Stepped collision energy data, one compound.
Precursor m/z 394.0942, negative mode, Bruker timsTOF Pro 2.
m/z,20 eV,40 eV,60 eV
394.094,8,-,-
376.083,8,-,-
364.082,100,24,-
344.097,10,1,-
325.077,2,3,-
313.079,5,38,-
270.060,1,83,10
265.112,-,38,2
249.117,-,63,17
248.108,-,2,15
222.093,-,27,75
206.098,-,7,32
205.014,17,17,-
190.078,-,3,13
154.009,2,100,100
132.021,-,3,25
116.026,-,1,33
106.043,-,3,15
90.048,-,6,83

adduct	[M-H]-
fragments	364.082 C18H16F2NO3S-, 344.097 C18H18NO4S-, 270.060 C12H13FNO3S-, 248.108 C17H14NO-, 206.098 C15H12N-, 205.014 C8H7F2O2S-, 116.026 C8H4O-, 90.048 C7H6-
formula	C19H19F2NO4S
smiles	O=C(Cc1ccc(S(=O)(=O)C(F)F)cc1)N1CCc2ccccc2C1CO
